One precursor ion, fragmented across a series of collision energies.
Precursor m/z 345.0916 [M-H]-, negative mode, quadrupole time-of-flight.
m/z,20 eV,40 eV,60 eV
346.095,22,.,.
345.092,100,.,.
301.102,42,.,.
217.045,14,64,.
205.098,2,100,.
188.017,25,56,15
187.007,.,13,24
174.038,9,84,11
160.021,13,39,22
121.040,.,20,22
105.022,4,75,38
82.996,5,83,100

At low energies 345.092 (C17H17N2O4S-) dominates the spectrum; 82.996 (C4H3S-) does so at high energies.
Fragments: 301.102 C16H17N2O2S-, 217.045 C11H9N2OS-, 205.098 C11H13N2O2-, 174.038 C10H8NS-, 121.040 C6H5N2O-, 105.022 C6H3NO-, 82.996 C4H3S-
Formula: C17H18N2O4S
Smiles: O=C(O)c1cccc(C(=O)N(Cc2cccs2)CC2CCCO2)n1
